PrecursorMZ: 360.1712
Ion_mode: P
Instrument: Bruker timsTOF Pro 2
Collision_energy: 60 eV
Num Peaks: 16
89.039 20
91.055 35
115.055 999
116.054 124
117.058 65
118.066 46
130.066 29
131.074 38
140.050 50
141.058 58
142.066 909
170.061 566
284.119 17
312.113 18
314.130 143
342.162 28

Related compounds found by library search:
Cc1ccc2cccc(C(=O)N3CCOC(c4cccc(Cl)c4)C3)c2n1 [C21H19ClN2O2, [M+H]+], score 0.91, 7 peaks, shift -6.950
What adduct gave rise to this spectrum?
[M+H]+
Formulas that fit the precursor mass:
C13H23FN7O2P (+1.2 ppm), C22H21N3O2 (+1.5 ppm), C11H29N5O4S2 (-6.0 ppm), C9H23F2N9O2S (-6.8 ppm); 66 CHNOPSFCl formulas within 10 ppm
Identify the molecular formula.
C22H21N3O2
Which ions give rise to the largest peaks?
314.130 C20H16N3O+; 170.061 C11H8NO+; 142.066 C10H8N+; 141.058 C10H7N+; 140.050 C10H6N+; 118.066 C8H8N+; 117.058 C8H7N+; 115.055 C9H7+
Substructure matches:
amide, lactam, benzene ring, pyridine
Output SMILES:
c12cccc(C(=O)Nc3ccc4c(c3)CCC(=O)N4CC)c1nc(C)cc2
